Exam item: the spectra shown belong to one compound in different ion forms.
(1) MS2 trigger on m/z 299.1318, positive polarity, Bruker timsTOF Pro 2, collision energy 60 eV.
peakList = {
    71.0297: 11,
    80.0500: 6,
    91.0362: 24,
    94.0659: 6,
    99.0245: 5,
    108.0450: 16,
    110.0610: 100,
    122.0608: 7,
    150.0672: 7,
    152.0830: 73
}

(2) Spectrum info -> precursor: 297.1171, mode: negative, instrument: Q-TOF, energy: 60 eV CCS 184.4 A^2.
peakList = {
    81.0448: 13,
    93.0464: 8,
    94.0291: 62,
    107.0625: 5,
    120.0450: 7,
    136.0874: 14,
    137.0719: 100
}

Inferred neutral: 298.1245 from 299.1318 as [M+H]+; 298.1244 from 297.1171 as [M-H]-
{"formula": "C13H16F2N4O2", "fragments": "from the [M+H]+ precursor, 99.0245 C5H4FO+; 91.0362 C4H5F2+; 80.0500 C5H6N+; 71.0297 C4H4F+", "smiles": "Nc1nc(O)cc(C2CCN(C(=O)C3CC(F)(F)C3)C2)n1"}
